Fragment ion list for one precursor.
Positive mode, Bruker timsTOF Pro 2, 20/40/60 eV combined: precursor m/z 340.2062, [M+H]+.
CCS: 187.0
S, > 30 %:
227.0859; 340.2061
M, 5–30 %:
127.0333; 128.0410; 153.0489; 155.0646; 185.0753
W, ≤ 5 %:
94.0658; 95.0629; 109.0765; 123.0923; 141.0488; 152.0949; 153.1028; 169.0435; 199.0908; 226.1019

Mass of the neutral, [M+H]+ basis: 340.2062 - 1.0073 = 339.1989 Da
Candidates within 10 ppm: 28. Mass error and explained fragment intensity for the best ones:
C17H29N3O2S +2.6 ppm, 98%
C16H31ClFNO3 +3.8 ppm, 78%
C10H26FN9OS +7.1 ppm, 50%
C16H31ClFNO3 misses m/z 128.0410; C17H29N3O2S gets it as C5H8N2S+.
With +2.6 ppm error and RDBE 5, C17H29N3O2S fits the fragments better than the alternatives.
Annotated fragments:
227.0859 C10H15N2O2S+, loss of C7H15N
199.0908 C9H15N2OS+, loss of C8H15NO
185.0753 C8H13N2OS+, loss of C9H17NO
155.0646 C7H11N2S+, loss of C10H19NO2
153.0489 C7H9N2S+, loss of C10H21NO2
128.0410 C5H8N2S+, loss of C12H22NO2
127.0333 C5H7N2S+, loss of C12H23NO2
Substructures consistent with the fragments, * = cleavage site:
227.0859 *C(=O)CSc1nc(C)c(C)n1CCOC
199.0908 *CSc1nc(C)c(C)n1CCOC
185.0753 *Sc1nc(C)c(C)n1CCOC
128.0410 *Sc1nc(C)c(C)n1*
We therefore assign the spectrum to COCCn1c(SCC(=O)NC2CCCCC2C)nc(C)c1C, a compound of formula C17H29N3O2S.
